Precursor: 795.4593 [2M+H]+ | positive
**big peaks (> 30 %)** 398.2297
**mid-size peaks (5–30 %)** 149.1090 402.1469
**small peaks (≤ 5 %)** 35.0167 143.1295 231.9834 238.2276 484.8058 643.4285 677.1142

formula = C24H31NO4
smiles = COc1ccc(C2CCCCCN2C(=O)CCc2cc(OC)ccc2OC)cc1
name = 3-(2,5-dimethoxyphenyl)-1-[2-(4-methoxyphenyl)azepan-1-yl]propan-1-one
instrument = Bruker timsTOF Pro 2
collision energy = 20 eV
ccs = 267.5
